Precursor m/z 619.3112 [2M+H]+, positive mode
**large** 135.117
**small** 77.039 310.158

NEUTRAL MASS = 309.1511
FORMULA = C15H23N3O2S
FRAGMENTS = 135.117 C10H15+
NAME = N-(adamantan-1-yl)-1,2-dimethyl-1H-imidazole-4-sulfonamide
SMILES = Cc1nc(S(=O)(=O)NC23CC4CC(CC(C4)C2)C3)cn1C
INSTRUMENT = Bruker timsTOF Pro 2
COLLISION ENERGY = 60 eV
CCS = 247.2
